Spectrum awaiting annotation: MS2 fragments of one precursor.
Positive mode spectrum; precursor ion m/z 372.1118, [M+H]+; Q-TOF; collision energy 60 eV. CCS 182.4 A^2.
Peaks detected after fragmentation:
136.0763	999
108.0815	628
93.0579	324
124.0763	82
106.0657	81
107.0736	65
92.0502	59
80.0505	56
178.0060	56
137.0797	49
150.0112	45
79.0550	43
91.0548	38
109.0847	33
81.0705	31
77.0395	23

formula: C19H18ClN3O3
groups: amide; benzene ring; pyridine; aryl chloride
smiles: Cc1onc(-c2ccccc2Cl)c1C(=O)NCc1c(C)cc(C)[nH]c1=O
name: 3-(2-chlorophenyl)-N-[(4,6-dimethyl-2-oxo-1,2-dihydropyridin-3-yl)methyl]-5-methyl-1,2-oxazole-4-carboxamide
